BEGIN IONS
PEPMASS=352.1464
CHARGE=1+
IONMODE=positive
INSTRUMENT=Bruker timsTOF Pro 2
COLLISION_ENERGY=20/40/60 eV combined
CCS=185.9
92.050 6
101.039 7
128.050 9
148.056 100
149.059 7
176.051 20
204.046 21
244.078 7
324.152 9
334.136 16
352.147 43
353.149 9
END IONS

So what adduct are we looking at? [M+H]+. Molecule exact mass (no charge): 351.1383. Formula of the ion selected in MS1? C20H19FN3O2+. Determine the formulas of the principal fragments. 334.136 C20H17FN3O+; 324.152 C19H19FN3O+; 204.046 C11H7FNO2+; 176.051 C10H7FNO+; 148.056 C9H7FN+. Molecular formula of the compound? C20H18FN3O2. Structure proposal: n1c(O)cc(C(=O)N(Cc2ccccn2)C2CC2)c2cc(C)cc(F)c12.
